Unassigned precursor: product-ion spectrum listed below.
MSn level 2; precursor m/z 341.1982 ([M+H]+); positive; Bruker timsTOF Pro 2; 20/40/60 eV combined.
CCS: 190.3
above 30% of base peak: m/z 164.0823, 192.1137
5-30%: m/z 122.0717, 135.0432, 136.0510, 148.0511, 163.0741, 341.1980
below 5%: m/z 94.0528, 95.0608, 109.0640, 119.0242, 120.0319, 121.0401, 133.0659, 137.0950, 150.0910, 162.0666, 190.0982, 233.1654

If [M+H]+ is correct, the neutral compound is 341.1982 - 1.0073 = 340.1909 Da.
Taking C19H24N4O2 from the 36 candidates at 10 ppm (+2.9 ppm error, RDBE 10).
Assigned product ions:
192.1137 C10H14N3O+, loss of C9H11NO
164.0823 C8H10N3O+, loss of C11H15NO
148.0511 C7H6N3O+, loss of C12H19NO
136.0510 C6H6N3O+, loss of C13H19NO
122.0717 C6H8N3+, loss of C13H17NO2
Formula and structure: C19H24N4O2; c1cccc2c1C(NC(=O)Nc1ccc(N(CC)CC)nc1)C(O)C2
Why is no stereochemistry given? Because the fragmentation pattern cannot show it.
